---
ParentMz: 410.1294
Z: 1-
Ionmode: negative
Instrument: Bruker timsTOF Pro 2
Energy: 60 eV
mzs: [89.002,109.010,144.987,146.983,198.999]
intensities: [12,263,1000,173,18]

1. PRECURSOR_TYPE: [M-H]-
2. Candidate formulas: C19H23ClFN3O4 (+1.4 ppm), C16H24ClF2N3O5 (-1.4 ppm), C17H20ClF2N7O (-4.7 ppm), C10H22F4N7O4P (-9.8 ppm); 161 CHNOPSFCl formulas within 10 ppm
3. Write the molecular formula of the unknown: C19H23ClFN3O4
4. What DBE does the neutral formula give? 9
5. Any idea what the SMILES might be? c1(C(C)C)noc(C2(NC(=O)C(C)Oc3ccc(F)cc3Cl)CCOCC2)n1
6. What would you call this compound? 2-(2-chloro-4-fluorophenoxy)-N-{4-[3-(propan-2-yl)-1,2,4-oxadiazol-5-yl]oxan-4-yl}propanamide
